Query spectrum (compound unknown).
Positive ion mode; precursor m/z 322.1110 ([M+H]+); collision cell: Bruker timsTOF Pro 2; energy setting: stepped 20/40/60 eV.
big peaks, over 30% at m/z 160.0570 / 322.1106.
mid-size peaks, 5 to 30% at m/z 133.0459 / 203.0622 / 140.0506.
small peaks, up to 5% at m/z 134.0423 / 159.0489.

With [M+H]+ as the ion type, we get M = 322.1110 - 1.0073 = 321.1037.
formula_candidates=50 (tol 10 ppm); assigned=C17H12FN5O; error=+3.5 ppm; rdbe=14
Product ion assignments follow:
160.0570 C10H7FN+, loss of C7H6N4O
159.0489 C10H6FN+, loss of C7H7N4O
Fragments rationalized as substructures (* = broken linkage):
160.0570 *Cc1cc(F)cc2cccnc12
159.0489 *Cc1cc(F)cc2cccnc12
This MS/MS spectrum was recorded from Fc1cc(CNc2nnc(-c3ccncc3)o2)c2ncccc2c1, which has the formula C17H12FN5O.
